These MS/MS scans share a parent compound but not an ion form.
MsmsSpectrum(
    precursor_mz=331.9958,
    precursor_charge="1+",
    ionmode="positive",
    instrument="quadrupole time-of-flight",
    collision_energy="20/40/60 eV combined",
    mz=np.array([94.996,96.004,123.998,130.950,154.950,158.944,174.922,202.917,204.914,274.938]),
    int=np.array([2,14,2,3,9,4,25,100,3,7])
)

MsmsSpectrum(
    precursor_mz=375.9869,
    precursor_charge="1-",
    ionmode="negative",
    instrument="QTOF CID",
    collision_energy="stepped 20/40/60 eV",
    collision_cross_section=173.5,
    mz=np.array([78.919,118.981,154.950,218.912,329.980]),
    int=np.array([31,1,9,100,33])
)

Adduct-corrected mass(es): 330.9885 from 331.9958 as [M+H]+; 330.9887 from 375.9869 as [M+HCOO]-.
FORMULA	C12H14BrNO3S
FRAGMENTS	from the [M+H]+ precursor, 274.938 C9H8BrO3S+, 202.917 C6H4BrOS+, 174.922 C5H4BrS+, 154.950 C6H4Br+, 96.004 C5H4S+
SMILES	O=C(CCS(=O)(=O)c1cccc(Br)c1)NC1CC1
